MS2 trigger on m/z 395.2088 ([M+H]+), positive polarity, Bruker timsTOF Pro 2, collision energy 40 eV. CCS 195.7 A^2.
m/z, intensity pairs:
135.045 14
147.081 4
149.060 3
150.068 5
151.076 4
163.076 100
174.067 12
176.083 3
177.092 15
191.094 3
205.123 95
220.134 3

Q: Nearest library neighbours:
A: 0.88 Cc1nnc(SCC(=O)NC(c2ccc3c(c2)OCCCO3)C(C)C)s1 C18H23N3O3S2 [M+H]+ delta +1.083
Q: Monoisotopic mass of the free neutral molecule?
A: 394.2005
Q: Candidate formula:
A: C22H26N4O3
Q: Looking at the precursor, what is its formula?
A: C22H27N4O3+
Q: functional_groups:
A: amide, benzene ring, pyrazole, pyrimidine
Q: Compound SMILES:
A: Cc1cc2ncc(C(=O)NC(c3ccc4c(c3)OCCCO4)C(C)C)c(C)n2n1
